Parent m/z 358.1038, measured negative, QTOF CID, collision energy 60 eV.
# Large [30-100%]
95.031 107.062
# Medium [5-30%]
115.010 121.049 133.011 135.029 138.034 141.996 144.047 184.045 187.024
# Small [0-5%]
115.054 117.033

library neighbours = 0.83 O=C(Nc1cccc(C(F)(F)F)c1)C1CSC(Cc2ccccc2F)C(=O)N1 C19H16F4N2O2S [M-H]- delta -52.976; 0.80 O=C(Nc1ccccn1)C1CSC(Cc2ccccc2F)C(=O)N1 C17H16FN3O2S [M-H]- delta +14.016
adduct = [M-H]-
formula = C18H18FN3O2S
fragments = 141.996 C5H4NO2S-, 133.011 C8H5S-, 115.010 C4H5NOS-, 107.062 C6H7N2-, 95.031 C6H4F-
groups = amide, lactam, thioether, benzene ring, pyridine, aryl fluoride
smiles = O=C1NC(C(=O)Nc2ccc(C)cn2)CSC1Cc1ccccc1F
